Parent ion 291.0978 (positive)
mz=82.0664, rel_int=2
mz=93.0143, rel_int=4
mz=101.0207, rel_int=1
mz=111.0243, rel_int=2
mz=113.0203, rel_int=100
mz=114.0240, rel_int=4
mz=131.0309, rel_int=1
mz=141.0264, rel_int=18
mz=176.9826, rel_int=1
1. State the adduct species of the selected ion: [M+H]+
2. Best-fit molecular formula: C12H16F2N2O2S
3. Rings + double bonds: 5
4. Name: 1-(3,4-difluorobenzenesulfonyl)-N-methylpiperidin-3-amine
5. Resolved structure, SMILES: CNC1CCCN(S(=O)(=O)c2ccc(F)c(F)c2)C1
6. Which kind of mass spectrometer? Bruker timsTOF Pro 2
7. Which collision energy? 60 eV
8. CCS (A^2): 161.2
